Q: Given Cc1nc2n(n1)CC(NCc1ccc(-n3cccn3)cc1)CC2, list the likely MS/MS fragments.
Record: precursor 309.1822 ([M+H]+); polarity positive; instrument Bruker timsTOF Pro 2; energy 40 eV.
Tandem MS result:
30-100%: [157.0766]
5-30%: [128.0625, 130.0656]
0-5%: [103.0543, 127.0547]
Ion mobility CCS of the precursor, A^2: 164.7
